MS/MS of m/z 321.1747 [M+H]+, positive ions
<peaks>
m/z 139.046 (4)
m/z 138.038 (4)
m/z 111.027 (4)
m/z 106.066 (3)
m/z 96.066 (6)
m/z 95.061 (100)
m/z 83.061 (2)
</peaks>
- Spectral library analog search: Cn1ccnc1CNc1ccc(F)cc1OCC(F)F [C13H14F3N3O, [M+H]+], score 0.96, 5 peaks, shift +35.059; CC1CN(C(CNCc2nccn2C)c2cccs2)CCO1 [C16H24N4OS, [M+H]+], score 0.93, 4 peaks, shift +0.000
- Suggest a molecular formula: C16H24N4OS
- What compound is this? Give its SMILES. Cc1ccc(C(CNCc2nccn2C)N2CCOCC2)s1
- Name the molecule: [(1-methyl-1H-imidazol-2-yl)methyl][2-(5-methylthiophen-2-yl)-2-(morpholin-4-yl)ethyl]amine
- MS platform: Bruker timsTOF Pro 2
- CE: 60 eV
- CCS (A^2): 172.8
